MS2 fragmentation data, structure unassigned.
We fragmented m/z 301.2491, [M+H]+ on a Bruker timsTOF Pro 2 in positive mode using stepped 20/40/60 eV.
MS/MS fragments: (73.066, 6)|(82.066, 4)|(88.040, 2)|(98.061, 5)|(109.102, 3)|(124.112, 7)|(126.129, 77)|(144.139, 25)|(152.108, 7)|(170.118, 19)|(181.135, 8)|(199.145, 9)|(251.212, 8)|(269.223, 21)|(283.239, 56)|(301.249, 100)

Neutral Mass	300.2413
Precursor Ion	C16H33N2O3+
Fragments	283.239 C16H31N2O2+, 269.223 C15H29N2O2+, 170.118 C9H16NO2+, 144.139 C8H18NO+, 126.129 C8H16N+
Neutral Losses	H2O (water) to 283.239; CH4O (methanol) to 269.223
Formula	C16H32N2O3
Rdbe	2
Groups	methoxy; urea; morpholine
Smiles	COC(CNC(=O)N1CC(C)(C)OC(C)(C)C1)C(C)(C)C
